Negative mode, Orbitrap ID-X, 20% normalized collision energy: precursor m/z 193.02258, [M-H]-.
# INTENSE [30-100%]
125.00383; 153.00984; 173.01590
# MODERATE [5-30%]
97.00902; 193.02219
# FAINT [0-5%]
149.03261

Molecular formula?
C6H5F3N2O2
Title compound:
5-methyl-3-(trifluoromethyl)-1H-pyrazole-4-carboxylic acid
2D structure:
Cc1[nH]nc(C(F)(F)F)c1C(=O)O
